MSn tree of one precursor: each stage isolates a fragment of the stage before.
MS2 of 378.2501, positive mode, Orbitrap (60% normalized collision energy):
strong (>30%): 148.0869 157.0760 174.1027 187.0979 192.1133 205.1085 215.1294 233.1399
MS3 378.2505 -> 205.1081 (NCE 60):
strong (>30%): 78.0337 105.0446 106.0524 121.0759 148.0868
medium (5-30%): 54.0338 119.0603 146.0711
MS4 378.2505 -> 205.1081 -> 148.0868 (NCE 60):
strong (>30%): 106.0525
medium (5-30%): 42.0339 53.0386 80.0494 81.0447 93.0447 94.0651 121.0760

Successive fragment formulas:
C19H32N5O3+ -(C9H19NO2)-> C10H13N4O+ -(C2H3NO)-> C8H10N3+
Adduct	[M+H]+
Formula	C19H31N5O3
Smiles	CNC(=O)c1nc(C)c(C)c(N2CCC(NCC3(OC)CCOCC3)C2)n1
